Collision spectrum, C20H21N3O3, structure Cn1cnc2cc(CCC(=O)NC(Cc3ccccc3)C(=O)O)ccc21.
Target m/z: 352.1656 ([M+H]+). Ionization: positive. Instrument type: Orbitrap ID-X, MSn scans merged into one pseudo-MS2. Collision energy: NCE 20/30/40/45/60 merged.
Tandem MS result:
89.0385 (I=7)
91.0542 (I=20)
103.0541 (I=7)
117.0572 (I=10)
118.0651 (I=11)
120.0807 (I=12)
144.0682 (I=12)
145.0760 (I=100)
159.0917 (I=13)
187.0866 (I=50)
205.0972 (I=12)
352.1657 (I=34)
